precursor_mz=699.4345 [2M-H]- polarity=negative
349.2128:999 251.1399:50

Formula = C19H30N2O4
Fragments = 349.2128 C19H29N2O4-, 251.1399 C13H19N2O3-
Groups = carboxylic acid; amide; piperidine; pyrrolidine
Smiles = CC(C)(C)CC(=O)N1CCCC1C(=O)N1CCC2(CC1)CC2C(=O)O
Name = 6-[1-(3,3-dimethylbutanoyl)pyrrolidine-2-carbonyl]-6-azaspiro[2.5]octane-1-carboxylic acid
Instrument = Bruker timsTOF Pro 2
Collision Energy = 40 eV
Ccs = 268.5
